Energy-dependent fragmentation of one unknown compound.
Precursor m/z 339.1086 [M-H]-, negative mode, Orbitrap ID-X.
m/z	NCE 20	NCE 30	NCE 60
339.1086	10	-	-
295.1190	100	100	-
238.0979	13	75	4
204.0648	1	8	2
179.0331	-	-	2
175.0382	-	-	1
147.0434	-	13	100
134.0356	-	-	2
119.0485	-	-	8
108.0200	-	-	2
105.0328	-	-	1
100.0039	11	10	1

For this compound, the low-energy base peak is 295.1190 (C16H15N4O2-) and the high-energy base peak is 147.0434 (C7H5N3O-).
Note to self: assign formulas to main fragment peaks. 295.1190 C16H15N4O2-; 238.0979 C14H12N3O-; 147.0434 C7H5N3O-; 100.0039 C3H2NO3-
Formula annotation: C17H16N4O4
Which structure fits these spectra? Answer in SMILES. O=C(O)CNC(=O)c1c(=O)cc(CCc2ccccc2)n2[nH]cnc12
Proposed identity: Enarodustat
